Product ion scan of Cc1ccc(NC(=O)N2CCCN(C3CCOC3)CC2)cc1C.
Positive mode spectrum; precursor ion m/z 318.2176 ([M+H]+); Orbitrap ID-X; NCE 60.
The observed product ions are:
58.0648	457	C3H8N+
71.0488	144	C4H7O+
72.0804	133	C4H10N+
99.0914	167	C5H11N2+
100.0754	89	C5H10NO+
101.1070	231	C5H13N2+
113.1070	85	C6H13N2+
114.0910	100	C6H12NO+
128.1067	190	C7H14NO+
143.1177	399	C7H15N2O+
169.0971	98	C8H13N2O2+
171.1491	999	C9H19N2O+
